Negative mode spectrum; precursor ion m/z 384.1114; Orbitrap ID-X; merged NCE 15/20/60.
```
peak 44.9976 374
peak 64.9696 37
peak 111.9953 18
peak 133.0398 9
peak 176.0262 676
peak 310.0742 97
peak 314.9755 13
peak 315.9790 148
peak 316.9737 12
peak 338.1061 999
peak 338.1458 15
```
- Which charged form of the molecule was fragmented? [M+HCOO]-
- What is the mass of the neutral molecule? 339.1138
- Formulas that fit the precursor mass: C19H18ClN3O (-1.9 ppm), C9H18FN7O4S (+2.1 ppm), C13H23Cl2F4N (-3.5 ppm), C12H14F5N5O (+4.0 ppm); 32 CHNOPSFCl formulas within 5 ppm
- Molecular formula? C19H18ClN3O
- Annotated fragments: 338.1061 C19H17ClN3O-, 310.0742 C17H13ClN3O-
- Moieties: amide, benzene ring, pyridine, aryl chloride
- What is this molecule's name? 4-(4-CHLOROPHENYL)-1-ETHYL-N-[(PYRIDIN-3-YL)METHYL]-1H-PYRROLE-2-CARBOXAMIDE
- Annotation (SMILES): CCn1cc(-c2ccc(Cl)cc2)cc1C(=O)NCc1cccnc1
